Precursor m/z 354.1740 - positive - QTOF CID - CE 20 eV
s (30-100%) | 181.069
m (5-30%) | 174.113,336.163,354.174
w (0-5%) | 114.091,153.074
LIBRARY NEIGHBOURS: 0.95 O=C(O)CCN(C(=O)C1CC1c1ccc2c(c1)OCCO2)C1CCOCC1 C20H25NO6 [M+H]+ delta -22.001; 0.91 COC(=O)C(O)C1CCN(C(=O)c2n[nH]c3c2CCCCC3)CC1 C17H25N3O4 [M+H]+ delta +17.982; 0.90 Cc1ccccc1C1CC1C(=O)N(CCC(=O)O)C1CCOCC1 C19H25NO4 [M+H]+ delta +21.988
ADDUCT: [M+H]+
CANDIDATE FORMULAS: C18H27NO4S (+1.8 ppm), C14H26F2N3O3P (-3.6 ppm), C14H23N7O2S (+9.4 ppm); 44 CHNOPSFCl formulas within 10 ppm
FORMULA: C18H27NO4S
FRAGMENTS: 336.163 C18H26NO3S+, 181.069 C10H13OS+, 174.113 C8H16NO3+
SMILES: Cc1cc(CCCC(=O)N(CCC(=O)O)C2CCOCC2)c(C)s1
